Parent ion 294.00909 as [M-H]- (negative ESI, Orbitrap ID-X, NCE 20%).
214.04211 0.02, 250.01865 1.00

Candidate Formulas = C14H11Cl2NO2 (-1.1 ppm), C7H12F3NO4S2 (+1.3 ppm), C5H13Cl2FN5O2P (-1.5 ppm), C10H3F2N5O4 (+3.6 ppm); 29 CHNOPSFCl formulas within 5 ppm
Formula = C14H11Cl2NO2
Name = diclofenac
Smiles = O=C(O)Cc1ccccc1Nc1c(Cl)cccc1Cl
